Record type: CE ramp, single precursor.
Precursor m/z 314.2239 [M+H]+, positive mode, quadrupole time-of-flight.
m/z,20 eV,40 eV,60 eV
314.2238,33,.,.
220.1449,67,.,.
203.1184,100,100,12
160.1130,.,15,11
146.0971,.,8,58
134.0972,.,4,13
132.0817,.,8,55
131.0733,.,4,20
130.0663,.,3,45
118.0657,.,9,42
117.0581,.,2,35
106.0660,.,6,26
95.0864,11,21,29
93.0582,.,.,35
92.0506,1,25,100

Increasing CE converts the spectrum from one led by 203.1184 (C12H15N2O+) to one led by 92.0506 (C6H6N+).
Label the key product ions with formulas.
220.1449 C12H18N3O+, 203.1184 C12H15N2O+, 160.1130 C11H14N+, 146.0971 C10H12N+, 134.0972 C9H12N+, 132.0817 C9H10N+, 130.0663 C9H8N+, 118.0657 C8H8N+
Best-fit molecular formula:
C19H27N3O
Molecular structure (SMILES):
O=C(NC1CCCC12CC2)N1CCC(Cc2cccnc2)CC1
